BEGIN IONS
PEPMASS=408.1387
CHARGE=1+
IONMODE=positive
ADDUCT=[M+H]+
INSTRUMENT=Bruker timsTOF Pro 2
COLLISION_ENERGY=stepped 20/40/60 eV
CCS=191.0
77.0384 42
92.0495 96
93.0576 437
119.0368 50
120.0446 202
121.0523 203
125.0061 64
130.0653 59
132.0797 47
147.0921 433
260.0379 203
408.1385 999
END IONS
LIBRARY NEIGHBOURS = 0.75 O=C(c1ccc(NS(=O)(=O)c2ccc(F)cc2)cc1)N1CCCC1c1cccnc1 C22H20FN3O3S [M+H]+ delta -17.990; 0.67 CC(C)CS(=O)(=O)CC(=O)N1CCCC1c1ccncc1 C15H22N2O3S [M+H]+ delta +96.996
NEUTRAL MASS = 407.1304
FORMULA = C22H21N3O3S
PRECURSOR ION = C22H22N3O3S+
GROUPS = amide; aniline nitrogen; sulfonamide; benzene ring; pyridine; pyrrolidine
SMILES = S(=O)(=O)(Nc1cccc(C(=O)N2CCCC2c2cccnc2)c1)c1ccccc1
